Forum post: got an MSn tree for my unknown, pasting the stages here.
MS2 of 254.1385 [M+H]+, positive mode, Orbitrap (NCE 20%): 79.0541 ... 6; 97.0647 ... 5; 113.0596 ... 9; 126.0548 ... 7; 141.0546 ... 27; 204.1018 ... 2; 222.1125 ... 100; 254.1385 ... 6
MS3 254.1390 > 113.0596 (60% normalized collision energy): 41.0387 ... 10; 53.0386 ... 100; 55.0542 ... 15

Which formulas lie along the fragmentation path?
C13H20NO4+ -(C7H11NO2)-> C6H9O2+
formula	C13H19NO4
smiles	C(=O)(OC)C1CCC1C(=O)NC1CC2CCC1O2
